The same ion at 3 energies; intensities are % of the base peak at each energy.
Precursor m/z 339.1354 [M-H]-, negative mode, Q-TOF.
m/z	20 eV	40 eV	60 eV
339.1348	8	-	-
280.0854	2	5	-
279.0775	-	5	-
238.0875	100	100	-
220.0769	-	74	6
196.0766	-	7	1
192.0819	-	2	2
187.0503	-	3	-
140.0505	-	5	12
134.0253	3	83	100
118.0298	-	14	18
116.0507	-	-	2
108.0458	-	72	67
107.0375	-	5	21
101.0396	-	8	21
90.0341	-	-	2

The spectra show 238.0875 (C15H12NO2-) as the strongest signal at low energy, with 134.0253 (C7H4NO2-) taking its place at high energy.
Proposed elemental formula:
C19H20N2O4
Elucidated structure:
O=C(Nc1ccccc1O)C(Cc1ccccc1)N1CCCOC1=O
State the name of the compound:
N-(2-hydroxyphenyl)-2-(2-oxo-1,3-oxazinan-3-yl)-3-phenylpropanamide
